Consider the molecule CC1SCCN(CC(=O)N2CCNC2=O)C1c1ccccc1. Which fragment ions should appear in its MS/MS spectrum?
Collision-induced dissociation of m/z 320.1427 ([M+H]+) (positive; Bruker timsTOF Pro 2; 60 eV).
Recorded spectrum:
127.051 (100), 88.022 (78), 87.056 (69), 99.056 (65), 134.019 (43), 115.055 (20), 105.070 (17), 91.054 (11), 116.062 (11), 149.043 (9), 70.030 (6), 117.070 (5), 72.045 (4), 142.062 (2), 79.055 (2), 103.055 (2)
